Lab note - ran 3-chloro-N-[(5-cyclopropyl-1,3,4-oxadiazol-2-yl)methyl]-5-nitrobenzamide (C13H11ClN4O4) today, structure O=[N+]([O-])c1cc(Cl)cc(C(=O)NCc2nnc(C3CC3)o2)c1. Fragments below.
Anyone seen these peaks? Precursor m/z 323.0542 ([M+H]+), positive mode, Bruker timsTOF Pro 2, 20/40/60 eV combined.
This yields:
[75.023,3] [109.992,40] [123.056,11] [125.987,4] [137.987,53] [183.980,100] [266.033,2] [323.054,65]
CCS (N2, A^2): 179.9
